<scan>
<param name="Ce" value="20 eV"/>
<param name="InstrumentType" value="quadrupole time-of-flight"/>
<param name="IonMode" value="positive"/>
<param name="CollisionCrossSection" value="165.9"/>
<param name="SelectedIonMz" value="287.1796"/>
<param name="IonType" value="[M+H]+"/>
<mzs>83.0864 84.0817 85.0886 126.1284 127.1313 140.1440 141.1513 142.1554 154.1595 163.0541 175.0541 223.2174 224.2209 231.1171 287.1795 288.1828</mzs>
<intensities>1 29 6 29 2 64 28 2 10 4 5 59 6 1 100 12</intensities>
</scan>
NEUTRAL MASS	286.1715
PRECURSOR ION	C14H27N2O2S+
FRAGMENTS	140.1440 C9H18N+, 126.1284 C8H16N+, 84.0817 C5H10N+
DIAGNOSTIC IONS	84.0817 = tetrahydropyridinium (piperidine type)
FORMULA	C14H26N2O2S
RDBE	3
GROUPS	nitrile; sulfonamide; piperidine
NAME	3-[(3-tert-butylpiperidin-1-yl)sulfonyl]-2,2-dimethylpropanenitrile
SMILES	CC(C)(C#N)CS(=O)(=O)N1CCCC(C(C)(C)C)C1
